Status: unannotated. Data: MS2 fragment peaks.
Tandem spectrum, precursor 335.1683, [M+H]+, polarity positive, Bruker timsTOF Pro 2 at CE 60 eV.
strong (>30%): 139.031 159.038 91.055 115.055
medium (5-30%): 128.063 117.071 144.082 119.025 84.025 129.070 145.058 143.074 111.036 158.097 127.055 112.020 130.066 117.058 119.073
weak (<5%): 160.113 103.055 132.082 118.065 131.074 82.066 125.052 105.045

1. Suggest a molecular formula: C17H20F2N4O
2. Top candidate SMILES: C(=O)(NC1CN(C)CC1c1ccccc1)c1ccnn1CC(F)F
